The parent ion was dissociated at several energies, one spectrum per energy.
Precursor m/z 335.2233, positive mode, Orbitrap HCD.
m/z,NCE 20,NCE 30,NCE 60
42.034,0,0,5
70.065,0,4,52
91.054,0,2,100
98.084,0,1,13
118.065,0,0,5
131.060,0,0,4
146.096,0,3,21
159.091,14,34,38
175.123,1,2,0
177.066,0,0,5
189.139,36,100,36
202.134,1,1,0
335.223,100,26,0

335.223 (C21H27N4+) is most intense at low collision energy but is overtaken by 91.054 (C7H7+) at high collision energy.
In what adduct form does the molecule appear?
[M+H]+
MolecularFormula:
C21H26N4
Structure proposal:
CCn1c(CN2CCN(Cc3ccccc3)CC2)nc2ccccc21
